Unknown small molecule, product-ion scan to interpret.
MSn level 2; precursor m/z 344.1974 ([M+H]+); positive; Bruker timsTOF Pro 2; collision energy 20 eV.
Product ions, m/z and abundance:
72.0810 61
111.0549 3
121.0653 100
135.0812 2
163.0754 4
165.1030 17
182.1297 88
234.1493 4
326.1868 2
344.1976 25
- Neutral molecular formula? C19H25N3O3
- Canonical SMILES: COc1ccc(CCC(=O)NC(c2nc(C3CC3)no2)C(C)C)cc1
- So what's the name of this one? N-[1-(3-cyclopropyl-1,2,4-oxadiazol-5-yl)-2-methylpropyl]-3-(4-methoxyphenyl)propanamide
